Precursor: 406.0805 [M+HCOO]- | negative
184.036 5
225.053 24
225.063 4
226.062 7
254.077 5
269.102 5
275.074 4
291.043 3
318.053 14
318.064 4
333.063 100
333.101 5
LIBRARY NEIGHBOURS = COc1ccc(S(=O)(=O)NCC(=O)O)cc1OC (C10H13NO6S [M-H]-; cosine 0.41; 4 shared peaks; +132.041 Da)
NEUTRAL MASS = 361.0820
FORMULA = C13H14F3N5O2S
PRECURSOR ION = C14H15F3N5O4S-
SMILES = CN(C)S(=O)(=O)c1cnn(-c2ccc(C(=N)N)c(C(F)(F)F)c2)c1
INSTRUMENT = Bruker timsTOF Pro 2
COLLISION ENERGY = 40 eV
CCS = 186.9
